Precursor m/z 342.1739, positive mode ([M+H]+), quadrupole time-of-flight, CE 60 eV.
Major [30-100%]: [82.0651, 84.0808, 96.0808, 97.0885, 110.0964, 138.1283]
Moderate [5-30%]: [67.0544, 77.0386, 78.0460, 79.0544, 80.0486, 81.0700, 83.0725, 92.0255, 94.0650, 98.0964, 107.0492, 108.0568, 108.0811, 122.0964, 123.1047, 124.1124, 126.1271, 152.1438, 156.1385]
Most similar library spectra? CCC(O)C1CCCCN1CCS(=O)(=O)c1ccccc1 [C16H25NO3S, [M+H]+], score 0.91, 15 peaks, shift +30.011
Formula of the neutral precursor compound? C17H27NO4S
Give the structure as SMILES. CCC(O)C1CCCCN1CCS(=O)(=O)c1cccc(OC)c1
